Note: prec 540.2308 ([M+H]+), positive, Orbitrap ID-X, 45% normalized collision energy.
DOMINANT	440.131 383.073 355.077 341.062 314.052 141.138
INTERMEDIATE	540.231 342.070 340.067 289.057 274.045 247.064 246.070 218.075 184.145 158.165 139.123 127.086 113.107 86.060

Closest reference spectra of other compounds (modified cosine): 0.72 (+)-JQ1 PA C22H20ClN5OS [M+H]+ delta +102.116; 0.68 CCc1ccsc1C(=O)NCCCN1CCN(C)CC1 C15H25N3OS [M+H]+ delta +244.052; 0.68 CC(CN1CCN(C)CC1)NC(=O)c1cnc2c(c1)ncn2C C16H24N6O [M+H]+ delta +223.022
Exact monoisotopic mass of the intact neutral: 539.2234
Formula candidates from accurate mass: C27H34ClN7OS (+0.2 ppm), C32H30F5NO (-2.3 ppm), C17H34F5N9OS2 (-2.3 ppm), C25H33N9OS2 (-2.6 ppm); 183 CHNOPSFCl formulas within 5 ppm
Give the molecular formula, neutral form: C27H34ClN7OS
Q: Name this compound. JQ-35, (S)-
Inferred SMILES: Cc1sc2c(c1C)C(c1ccc(Cl)cc1)=NC(CC(=O)NCCCN1CCN(C)CC1)c1nnc(C)n1-2
